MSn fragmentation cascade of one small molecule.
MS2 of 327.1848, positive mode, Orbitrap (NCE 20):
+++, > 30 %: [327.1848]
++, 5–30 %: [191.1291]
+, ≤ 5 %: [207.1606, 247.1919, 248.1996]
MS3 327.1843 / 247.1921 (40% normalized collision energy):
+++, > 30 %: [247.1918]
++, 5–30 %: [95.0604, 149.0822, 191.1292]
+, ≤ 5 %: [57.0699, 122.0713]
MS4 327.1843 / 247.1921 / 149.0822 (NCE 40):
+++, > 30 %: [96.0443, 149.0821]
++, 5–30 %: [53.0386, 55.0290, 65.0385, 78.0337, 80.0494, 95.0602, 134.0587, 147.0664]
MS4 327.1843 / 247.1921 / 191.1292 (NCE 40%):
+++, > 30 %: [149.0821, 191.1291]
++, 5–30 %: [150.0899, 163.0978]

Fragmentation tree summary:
C15H27N4O2S+, minus CH4O2S gives C14H23N4+, minus C7H14 gives C7H9N4+
C15H27N4O2S+, minus CH4O2S gives C14H23N4+, minus C4H8 gives C10H15N4+
What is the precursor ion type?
[M+H]+
What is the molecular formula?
C15H26N4O2S
Suggested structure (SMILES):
C=CCn1c(CS(C)(=O)=O)nnc1N1CCC(C(C)(C)C)C1
